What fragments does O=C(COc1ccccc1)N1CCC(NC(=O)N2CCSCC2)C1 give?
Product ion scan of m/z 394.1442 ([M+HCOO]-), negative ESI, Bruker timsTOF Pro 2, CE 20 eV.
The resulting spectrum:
102.0390|39 <C4H8NS->
288.1363|24 <C15H18N3O3->
348.1387|100 <C17H22N3O3S->
Collision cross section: 196.6
